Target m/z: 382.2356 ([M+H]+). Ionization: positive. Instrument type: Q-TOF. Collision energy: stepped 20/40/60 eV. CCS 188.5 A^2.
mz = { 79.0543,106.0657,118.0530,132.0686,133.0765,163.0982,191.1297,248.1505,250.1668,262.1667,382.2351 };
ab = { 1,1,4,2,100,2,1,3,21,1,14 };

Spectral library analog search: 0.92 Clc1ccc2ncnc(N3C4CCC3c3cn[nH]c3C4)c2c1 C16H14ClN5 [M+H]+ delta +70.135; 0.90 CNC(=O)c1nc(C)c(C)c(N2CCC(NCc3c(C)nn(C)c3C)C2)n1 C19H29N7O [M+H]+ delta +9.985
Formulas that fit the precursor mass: C20H27N7O (+1.6 ppm), C18H37FNO2PS (+4.3 ppm), C15H27F4N7 (+5.0 ppm), C15H33FN5O3P (-5.7 ppm); 37 CHNOPSFCl formulas within 10 ppm
State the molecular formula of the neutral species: C20H27N7O
Interpreted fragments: 250.1668 C12H20N5O+; 133.0765 C8H9N2+; 118.0530 C7H6N2+
Equivalents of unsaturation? 11
Functional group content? amide, secondary amine, nitrile, pyrrolidine, pyrimidine
2D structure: CNC(=O)c1nc(C)c(C)c(N2CCC(NCc3cc(C#N)n(C)c3C)C2)n1
